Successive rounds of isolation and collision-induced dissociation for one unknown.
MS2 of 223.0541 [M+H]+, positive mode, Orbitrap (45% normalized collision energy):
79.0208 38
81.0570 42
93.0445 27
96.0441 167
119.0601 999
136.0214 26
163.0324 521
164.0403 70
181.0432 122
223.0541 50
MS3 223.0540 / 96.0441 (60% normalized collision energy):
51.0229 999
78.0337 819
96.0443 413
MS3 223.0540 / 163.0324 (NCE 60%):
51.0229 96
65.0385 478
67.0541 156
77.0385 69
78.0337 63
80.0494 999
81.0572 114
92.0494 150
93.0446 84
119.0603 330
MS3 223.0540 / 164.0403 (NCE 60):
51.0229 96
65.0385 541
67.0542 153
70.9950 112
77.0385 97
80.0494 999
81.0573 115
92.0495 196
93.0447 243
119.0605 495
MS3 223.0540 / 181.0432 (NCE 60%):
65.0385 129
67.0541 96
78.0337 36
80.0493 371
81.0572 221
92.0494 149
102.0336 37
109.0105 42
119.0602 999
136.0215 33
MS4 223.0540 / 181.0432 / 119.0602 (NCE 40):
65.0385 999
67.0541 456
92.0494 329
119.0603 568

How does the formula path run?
C10H11N2O2S+, minus C2H4O2 gives C8H7N2S+
C10H11N2O2S+, minus C2H3O2 gives C8H8N2S+
C10H11N2O2S+, minus C2H2O gives C8H9N2OS+, minus CH2OS gives C7H7N2+
FORMULA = C10H10N2O2S
SMILES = Cc1cc(C)c2c(N)c(C(=O)O)sc2n1
